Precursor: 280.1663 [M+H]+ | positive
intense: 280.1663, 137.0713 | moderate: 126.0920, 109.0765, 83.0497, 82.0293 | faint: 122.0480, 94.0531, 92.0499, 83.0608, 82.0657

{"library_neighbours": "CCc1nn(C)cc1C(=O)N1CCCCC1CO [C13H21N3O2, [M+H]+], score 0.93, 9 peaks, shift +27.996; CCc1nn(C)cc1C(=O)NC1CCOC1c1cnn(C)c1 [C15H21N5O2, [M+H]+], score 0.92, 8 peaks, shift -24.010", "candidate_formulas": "C14H21N3O3 (+2.6 ppm), C12H23F2N3S (+3.4 ppm), C9H22ClN7O (+5.7 ppm), C11H25N3O3S (-9.5 ppm); 11 CHNOPSFCl formulas within 10 ppm", "formula": "C14H21N3O3", "smiles": "CCc1nn(C)cc1C(=O)N1CCOC2(CCOC2)C1", "instrument": "Bruker timsTOF Pro 2", "collision_energy": "stepped 20/40/60 eV", "ccs": "164.4"}
